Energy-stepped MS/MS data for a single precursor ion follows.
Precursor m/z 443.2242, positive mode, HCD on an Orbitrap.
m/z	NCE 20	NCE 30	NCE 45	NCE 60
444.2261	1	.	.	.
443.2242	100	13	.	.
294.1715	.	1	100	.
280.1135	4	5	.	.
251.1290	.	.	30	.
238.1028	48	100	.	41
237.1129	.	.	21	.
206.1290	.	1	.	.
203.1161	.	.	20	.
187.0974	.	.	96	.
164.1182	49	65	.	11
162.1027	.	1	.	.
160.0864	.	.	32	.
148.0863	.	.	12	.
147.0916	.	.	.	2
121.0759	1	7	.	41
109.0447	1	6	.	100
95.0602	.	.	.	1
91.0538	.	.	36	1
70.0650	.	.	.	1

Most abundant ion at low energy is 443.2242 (C27H28FN4O+); at high energy it is 109.0447 (C7H6F+).
Which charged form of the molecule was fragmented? [M+H]+
Key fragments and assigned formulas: 238.1028 C16H13FN+, 203.1161 C12H15N2O+, 164.1182 C9H14N3+, 160.0864 C9H10N3+, 148.0863 C8H10N3+, 121.0759 C7H9N2+, 109.0447 C7H6F+, 91.0538 C7H7+
Which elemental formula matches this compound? C27H27FN4O
Give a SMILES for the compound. O=C(CCc1cn(Cc2ccccc2F)c2ccccc12)N1CCN(c2ccccn2)CC1
Structure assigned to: 3-{1-[(2-FLUOROPHENYL)METHYL]-1H-INDOL-3-YL}-1-[4-(PYRIDIN-2-YL)PIPERAZIN-1-YL]PROPAN-1-ONE
